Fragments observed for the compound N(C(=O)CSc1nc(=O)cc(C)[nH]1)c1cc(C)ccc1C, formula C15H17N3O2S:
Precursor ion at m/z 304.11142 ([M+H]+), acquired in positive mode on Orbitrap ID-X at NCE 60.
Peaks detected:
55.01760 / 15%, 96.04409 / 100%, 122.09616 / 3%, 134.09632 / 2%, 148.11192 / 8%, 155.02722 / 25%,
183.02243 / 3%
